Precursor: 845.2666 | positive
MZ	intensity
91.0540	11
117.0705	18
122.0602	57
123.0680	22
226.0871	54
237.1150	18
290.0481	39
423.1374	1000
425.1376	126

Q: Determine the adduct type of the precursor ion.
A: [2M+H]+
Q: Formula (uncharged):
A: C23H22N2O4S
Q: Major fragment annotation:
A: 423.1374 C23H23N2O4S+; 290.0481 C14H12NO4S+; 122.0602 C7H8NO+
Q: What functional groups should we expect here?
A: amide; methoxy; aniline nitrogen; sulfonamide; benzene ring
Q: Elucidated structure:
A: COc1ccc(NS(=O)(=O)c2ccc(C(=O)N3CC(c4ccccc4)C3)cc2)cc1
Q: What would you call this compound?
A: N-(4-methoxyphenyl)-4-(3-phenylazetidine-1-carbonyl)benzene-1-sulfonamide
Q: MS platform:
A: Bruker timsTOF Pro 2
Q: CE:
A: stepped 20/40/60 eV
Q: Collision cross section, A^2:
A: 284.9
